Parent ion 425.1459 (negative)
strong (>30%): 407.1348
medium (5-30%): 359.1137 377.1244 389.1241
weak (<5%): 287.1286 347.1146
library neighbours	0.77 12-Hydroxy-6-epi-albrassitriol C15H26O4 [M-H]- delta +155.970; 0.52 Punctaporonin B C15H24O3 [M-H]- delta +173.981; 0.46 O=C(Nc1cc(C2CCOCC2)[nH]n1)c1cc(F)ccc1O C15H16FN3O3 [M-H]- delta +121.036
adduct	[M-H]-
neutral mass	426.1526
formula	C20H26O10
class	Prenol lipids
np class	Terpenoids; Triterpenoids
groups	lactone; ketone; alcohol
smiles	C1(O)C(O)C2C3(C)C(O)C(=O)C=C(C)C3CC3OC(=O)C(O)C4(O)C1(CO)OCC324
name	yadanziolide A
main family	Simaroubaceae
instrument	Orbitrap ID-X
collision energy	NCE 15%
